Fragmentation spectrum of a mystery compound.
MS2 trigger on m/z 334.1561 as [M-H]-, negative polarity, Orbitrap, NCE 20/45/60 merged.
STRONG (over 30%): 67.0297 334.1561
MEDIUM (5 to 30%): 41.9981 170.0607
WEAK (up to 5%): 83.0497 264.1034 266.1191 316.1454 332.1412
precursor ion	C20H20N3O2-
formula	C20H21N3O2
rdbe	12
groups	amide; alcohol; benzene ring; imidazole
smiles	O=C(NC1CC(Cn2ccnc2)CC1O)c1ccc2ccccc2c1
